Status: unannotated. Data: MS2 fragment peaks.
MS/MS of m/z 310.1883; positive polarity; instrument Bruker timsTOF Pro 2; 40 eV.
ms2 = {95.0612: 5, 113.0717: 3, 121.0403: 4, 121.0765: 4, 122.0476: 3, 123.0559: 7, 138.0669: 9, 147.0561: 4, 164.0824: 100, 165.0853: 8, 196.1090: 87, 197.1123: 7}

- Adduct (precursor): [M+H]+
- Suggest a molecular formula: C14H23N5O3
- SMILES: COCCn1nc(C)c(NC(=O)N2CCNC(=O)C2C)c1C
